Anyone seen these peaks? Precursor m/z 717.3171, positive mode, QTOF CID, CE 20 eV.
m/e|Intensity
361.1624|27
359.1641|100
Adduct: [2M+H]+
Neutral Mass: 358.1560
Formula: C19H23ClN4O
